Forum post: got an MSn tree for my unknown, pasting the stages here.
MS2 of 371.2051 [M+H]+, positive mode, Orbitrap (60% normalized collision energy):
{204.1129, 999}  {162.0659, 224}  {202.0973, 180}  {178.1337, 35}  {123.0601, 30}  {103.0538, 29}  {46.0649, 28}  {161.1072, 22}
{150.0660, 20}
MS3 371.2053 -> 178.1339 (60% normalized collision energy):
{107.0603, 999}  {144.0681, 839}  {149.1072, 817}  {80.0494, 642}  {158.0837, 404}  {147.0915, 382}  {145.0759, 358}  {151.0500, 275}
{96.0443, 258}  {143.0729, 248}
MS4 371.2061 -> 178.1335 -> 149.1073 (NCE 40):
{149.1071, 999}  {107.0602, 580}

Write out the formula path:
C18H26F3N4O+ -(C8H10F3NO)-> C10H16N3+ -(CH3N)-> C9H13N2+
Formula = C18H25F3N4O
Smiles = O=C(NCc1ccnc(N2CCCC2)c1)NC1CCC(C(F)(F)F)CC1
